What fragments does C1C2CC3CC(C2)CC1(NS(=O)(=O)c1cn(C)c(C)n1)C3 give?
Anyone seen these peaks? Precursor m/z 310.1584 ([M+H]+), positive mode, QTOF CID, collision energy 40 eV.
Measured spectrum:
+++ (30-100%): 135.1176 [C10H15+]. ++ (5-30%): 93.0710 [C7H9+]	107.0864 [C8H11+]. + (0-5%): 79.0556 [C6H7+].
